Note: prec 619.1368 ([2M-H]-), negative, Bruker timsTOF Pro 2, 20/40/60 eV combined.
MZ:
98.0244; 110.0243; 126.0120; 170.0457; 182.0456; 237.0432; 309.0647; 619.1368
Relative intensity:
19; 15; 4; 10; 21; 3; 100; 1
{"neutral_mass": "310.0720", "formula": "C14H15ClN2O4", "smiles": "O=C(O)CCNC(=O)C1CC(=O)N(c2ccc(Cl)cc2)C1"}
